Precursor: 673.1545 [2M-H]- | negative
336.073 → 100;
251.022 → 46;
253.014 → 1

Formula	C13H15ClF3N3O2
Instrument	Bruker timsTOF Pro 2
Collision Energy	20 eV
Ccs	250.5
